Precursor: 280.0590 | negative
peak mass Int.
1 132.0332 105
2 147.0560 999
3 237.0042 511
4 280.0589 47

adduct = [M-H]-
formula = C12H15N3OS2
smiles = COc1cccc(Nc2nnc(SC(C)C)s2)c1
instrument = Bruker timsTOF Pro 2
collision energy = 20 eV
ccs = 168.2
